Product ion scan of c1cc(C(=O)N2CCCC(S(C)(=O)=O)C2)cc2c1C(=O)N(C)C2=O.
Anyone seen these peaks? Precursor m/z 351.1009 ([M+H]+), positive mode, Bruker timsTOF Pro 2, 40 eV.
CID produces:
BEGIN PEAKS
picco 188.035 int. 100.0 C10H6NO3+
picco 160.040 int. 19.5 C9H6NO2+
picco 103.018 int. 20.0 C7H3O+
END PEAKS
Ion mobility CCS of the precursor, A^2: 181.4
